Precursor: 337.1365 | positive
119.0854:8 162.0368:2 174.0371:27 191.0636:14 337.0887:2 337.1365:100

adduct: [M+H]+
candidate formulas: C18H22FO3P (+0.5 ppm), C20H20N2OS (-1.2 ppm), C15H23F2O4P (-2.9 ppm); 30 CHNOPSFCl formulas within 5 ppm
formula: C20H20N2OS
smiles: CCC(C(=O)NCc1cccnc1-c1ccsc1)c1ccccc1
instrument: Orbitrap ID-X
collision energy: NCE 20
